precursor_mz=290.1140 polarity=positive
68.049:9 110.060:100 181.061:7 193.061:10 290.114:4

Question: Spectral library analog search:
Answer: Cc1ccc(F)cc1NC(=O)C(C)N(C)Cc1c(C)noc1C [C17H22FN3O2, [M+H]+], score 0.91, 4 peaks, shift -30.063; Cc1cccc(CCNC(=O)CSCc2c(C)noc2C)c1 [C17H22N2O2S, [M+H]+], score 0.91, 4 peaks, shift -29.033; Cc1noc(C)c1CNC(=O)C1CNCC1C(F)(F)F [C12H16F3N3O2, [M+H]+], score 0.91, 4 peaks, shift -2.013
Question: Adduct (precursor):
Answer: [M+H]+
Question: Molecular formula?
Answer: C14H15N3O4
Question: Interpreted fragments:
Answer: 193.061 C9H9N2O3+, 181.061 C8H9N2O3+, 110.060 C6H8NO+, 68.049 C4H6N+
Question: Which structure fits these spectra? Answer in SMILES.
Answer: Cc1nc(C(=O)NCc2c(C)noc2C)ccc1C(=O)O
Question: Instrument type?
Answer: Orbitrap ID-X
Question: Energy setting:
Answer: NCE 15%
